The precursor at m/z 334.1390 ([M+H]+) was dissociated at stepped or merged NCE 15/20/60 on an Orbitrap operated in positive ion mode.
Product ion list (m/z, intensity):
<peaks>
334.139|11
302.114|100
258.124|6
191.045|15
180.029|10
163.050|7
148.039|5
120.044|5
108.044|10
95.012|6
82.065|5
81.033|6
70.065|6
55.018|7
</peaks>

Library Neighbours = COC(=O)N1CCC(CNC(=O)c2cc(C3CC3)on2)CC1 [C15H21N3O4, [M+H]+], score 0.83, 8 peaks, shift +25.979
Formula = C16H19N3O5
Smiles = c1(-c2ccco2)cc(C(=O)NCC2CCN(C(=O)OC)CC2)no1
